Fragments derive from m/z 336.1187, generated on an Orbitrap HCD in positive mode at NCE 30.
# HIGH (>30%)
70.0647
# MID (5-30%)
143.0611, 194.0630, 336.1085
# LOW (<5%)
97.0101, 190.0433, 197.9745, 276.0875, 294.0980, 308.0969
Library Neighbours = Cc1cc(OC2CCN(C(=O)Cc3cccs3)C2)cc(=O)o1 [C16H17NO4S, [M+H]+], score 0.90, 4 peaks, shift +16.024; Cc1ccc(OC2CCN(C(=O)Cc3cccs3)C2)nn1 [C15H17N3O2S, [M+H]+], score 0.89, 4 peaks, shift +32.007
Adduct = [M+H]+
Neutral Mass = 335.1104
Candidate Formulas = C11H13F4N7O (-1.0 ppm), C10H17F4N3O5 (+3.0 ppm), C16H18FN3O2S (+3.1 ppm), C15H20ClF2NO3 (+4.3 ppm); 32 CHNOPSFCl formulas within 5 ppm
Formula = C16H18FN3O2S
Precursor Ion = C16H19FN3O2S+
Smiles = C1(Oc2ncnc(CC)c2F)CCN(C(=O)Cc2ccsc2)C1
